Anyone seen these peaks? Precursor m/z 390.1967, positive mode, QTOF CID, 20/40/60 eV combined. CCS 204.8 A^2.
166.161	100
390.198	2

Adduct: [M+H]+
Formula: C19H27N5O2S
Fragments: 166.161 C11H20N+
Smiles: CS(=O)(=O)c1ccc(-n2nnnc2CN2CCCC3(CCCCC3)C2)cc1
